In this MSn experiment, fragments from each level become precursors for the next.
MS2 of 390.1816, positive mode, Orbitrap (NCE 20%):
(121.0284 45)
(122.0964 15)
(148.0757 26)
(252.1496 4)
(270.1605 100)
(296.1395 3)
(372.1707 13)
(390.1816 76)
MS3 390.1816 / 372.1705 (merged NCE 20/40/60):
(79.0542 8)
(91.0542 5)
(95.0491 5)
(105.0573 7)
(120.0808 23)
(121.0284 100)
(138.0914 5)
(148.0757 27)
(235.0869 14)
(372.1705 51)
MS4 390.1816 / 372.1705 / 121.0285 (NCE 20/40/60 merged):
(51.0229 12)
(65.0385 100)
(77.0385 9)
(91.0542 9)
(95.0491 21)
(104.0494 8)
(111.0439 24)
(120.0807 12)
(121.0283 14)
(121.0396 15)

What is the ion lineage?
C23H24N3O3+, minus H2O gives C23H22N3O2+, minus C16H17N3 gives C7H5O2+
1. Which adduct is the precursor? [M+H]+
2. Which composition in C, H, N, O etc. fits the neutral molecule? C23H23N3O3
3. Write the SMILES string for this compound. C(=O)(Nc1cc(NC(=O)c2cccc(N(C)C)c2)ccc1C)c1ccc(O)cc1
